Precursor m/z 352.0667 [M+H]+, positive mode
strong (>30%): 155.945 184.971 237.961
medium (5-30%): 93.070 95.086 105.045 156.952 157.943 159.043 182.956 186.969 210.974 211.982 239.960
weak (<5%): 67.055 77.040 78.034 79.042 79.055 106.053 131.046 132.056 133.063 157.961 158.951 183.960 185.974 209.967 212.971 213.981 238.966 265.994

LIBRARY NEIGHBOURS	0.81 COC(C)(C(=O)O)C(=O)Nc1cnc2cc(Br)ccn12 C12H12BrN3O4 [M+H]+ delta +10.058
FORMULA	C15H18BrN3O2
FRAGMENTS	237.961 C8H5BrN3O+, 211.982 C7H7BrN3+, 95.086 C7H11+
SMILES	CCC1CC(C(=O)Nc2cnc3c(Br)cccn23)CCO1
INSTRUMENT	Bruker timsTOF Pro 2
COLLISION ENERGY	60 eV
CCS	175.1
